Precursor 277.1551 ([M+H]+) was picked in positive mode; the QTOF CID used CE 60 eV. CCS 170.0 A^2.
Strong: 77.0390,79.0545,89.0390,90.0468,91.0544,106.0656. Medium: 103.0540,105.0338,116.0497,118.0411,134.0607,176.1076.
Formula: C15H20N2O3
Smiles: CCC(=O)NCc1ccc(C(=O)N2CCOCC2)cc1
